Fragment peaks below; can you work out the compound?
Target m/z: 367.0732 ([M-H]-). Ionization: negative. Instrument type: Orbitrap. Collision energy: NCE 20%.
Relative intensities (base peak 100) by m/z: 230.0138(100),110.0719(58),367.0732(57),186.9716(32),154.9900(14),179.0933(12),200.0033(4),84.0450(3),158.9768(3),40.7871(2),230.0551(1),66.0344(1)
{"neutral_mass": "368.0807", "formula": "C16H18Cl2N4O2", "rdbe": "9", "groups": "urea; benzene ring; morpholine; pyrazole; aryl chloride", "smiles": "Cc1cc(NC(=O)N2CCOC(c3ccc(Cl)c(Cl)c3)C2)n(C)n1"}
